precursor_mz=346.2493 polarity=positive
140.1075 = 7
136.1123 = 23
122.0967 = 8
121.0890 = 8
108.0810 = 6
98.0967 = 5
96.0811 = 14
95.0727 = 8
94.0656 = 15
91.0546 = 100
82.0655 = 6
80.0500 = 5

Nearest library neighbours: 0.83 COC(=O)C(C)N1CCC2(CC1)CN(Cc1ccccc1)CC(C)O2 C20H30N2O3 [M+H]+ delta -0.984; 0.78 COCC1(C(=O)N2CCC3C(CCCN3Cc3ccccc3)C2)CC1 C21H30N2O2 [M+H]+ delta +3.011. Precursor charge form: [M+H]+. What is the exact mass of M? 345.2416. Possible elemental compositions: C13H31N9S (-0.8 ppm), C20H31N3O2 (+1.1 ppm), C19H36ClNO2 (-4.2 ppm), C15H31F4N3O (+4.9 ppm), C13H28FN9O (+5.6 ppm); 13 CHNOPSFCl formulas within 10 ppm. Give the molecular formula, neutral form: C20H31N3O2. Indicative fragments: 91.0546 = benzyl/tropylium. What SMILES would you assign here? CCC(C(N)=O)N1CCC2(CC1)CN(Cc1ccccc1)CC(C)O2. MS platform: Bruker timsTOF Pro 2. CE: 60 eV. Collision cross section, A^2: 185.2.
